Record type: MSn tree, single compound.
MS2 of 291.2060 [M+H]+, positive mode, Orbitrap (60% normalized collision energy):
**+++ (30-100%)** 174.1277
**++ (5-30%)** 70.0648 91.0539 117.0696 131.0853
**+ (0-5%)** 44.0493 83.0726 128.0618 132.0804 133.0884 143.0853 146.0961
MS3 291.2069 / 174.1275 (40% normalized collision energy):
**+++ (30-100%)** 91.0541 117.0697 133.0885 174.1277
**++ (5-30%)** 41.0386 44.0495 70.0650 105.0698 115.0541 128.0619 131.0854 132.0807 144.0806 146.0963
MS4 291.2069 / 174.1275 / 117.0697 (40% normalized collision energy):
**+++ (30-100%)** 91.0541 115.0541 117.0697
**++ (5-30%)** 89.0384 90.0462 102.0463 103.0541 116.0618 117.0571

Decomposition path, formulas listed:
C17H27N2O2+, minus C5H11NO2 gives C12H16N+, minus C3H7N gives C9H9+
Give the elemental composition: C17H26N2O2
Output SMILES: CN1CC(NC(=O)OC(C)(C)C)CC(c2ccccc2)C1
